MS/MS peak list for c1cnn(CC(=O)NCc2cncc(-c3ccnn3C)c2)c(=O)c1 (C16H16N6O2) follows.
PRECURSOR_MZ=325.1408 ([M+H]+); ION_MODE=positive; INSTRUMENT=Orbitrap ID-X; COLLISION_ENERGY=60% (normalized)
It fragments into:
81.0444: 23 "C4H5N2+" / 97.0394: 97 "C4H5N2O+" / 109.0394: 100 "C5H5N2O+"
127.0500: 31 / 137.0344: 11 "C6H5N2O2+" / 145.0758: 9
172.0870: 8 "C10H10N3+" / 189.1135: 10 "C10H13N4+"
